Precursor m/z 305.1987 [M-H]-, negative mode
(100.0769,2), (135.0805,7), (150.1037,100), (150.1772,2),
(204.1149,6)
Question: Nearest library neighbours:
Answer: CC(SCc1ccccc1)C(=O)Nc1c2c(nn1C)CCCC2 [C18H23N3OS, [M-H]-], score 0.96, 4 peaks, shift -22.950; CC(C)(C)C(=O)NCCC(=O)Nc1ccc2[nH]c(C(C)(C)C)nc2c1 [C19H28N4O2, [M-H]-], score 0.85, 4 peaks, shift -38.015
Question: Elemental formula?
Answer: C16H26N4O2
Question: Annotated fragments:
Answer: 204.1149 C11H14N3O-, 150.1037 C8H12N3-
Question: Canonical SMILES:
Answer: CC(C)(C)C(=O)NCCC(=O)Nc1cnc(C(C)(C)C)nc1
Question: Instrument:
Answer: Bruker timsTOF Pro 2
Question: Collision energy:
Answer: 40 eV
Question: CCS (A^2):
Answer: 186.5
